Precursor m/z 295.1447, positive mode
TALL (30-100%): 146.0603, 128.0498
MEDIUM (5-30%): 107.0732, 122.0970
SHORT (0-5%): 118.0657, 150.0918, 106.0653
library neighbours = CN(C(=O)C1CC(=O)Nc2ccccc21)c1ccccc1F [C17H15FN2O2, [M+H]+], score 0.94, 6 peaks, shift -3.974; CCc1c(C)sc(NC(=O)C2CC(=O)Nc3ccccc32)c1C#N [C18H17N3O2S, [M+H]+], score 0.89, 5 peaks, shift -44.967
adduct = [M+H]+
formula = C18H18N2O2
precursor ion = C18H19N2O2+
name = N-methyl-N-(4-methylphenyl)-2-oxo-1,2,3,4-tetrahydroquinoline-4-carboxamide
smiles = Cc1ccc(N(C)C(=O)C2CC(=O)Nc3ccccc32)cc1
instrument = Bruker timsTOF Pro 2
collision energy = 40 eV
ccs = 167.9
